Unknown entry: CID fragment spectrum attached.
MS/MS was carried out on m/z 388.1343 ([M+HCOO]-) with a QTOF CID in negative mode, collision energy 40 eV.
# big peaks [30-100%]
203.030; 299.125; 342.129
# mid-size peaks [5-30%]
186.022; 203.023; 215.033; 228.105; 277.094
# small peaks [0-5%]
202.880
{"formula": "C15H22FN3O3S", "groups": "amide, aniline nitrogen, sulfonamide, benzene ring, aryl fluoride", "smiles": "CNS(=O)(=O)c1ccc(N2CCCC(CC(N)=O)CC2)c(F)c1", "name": "2-{1-[2-fluoro-4-(methylsulfamoyl)phenyl]azepan-4-yl}acetamide"}
